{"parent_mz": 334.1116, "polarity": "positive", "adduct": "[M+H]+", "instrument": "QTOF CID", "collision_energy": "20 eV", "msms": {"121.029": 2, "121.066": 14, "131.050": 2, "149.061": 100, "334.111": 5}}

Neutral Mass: 333.1035
Precursor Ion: C17H20NO4S+
Fragments: 149.061 C9H9O2+; 121.066 C8H9O+
Formula: C17H19NO4S
Rdbe: 9
Groups: amide; sulfone; benzene ring
Smiles: CCOc1ccccc1C(=O)NCCS(=O)(=O)c1ccccc1
Name: N-[2-(benzenesulfonyl)ethyl]-2-ethoxybenzamide
